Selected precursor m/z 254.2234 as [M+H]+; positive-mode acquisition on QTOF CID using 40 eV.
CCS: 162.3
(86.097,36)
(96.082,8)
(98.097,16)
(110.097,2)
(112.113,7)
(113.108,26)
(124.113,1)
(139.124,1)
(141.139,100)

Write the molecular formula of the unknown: C14H27N3O
Formula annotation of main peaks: 141.139 C8H17N2+; 113.108 C6H13N2+; 98.097 C6H12N+; 96.082 C6H10N+; 86.097 C5H12N+
Structure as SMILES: CCCCC(N)C(=O)N1CCC2CCC(C1)N2C
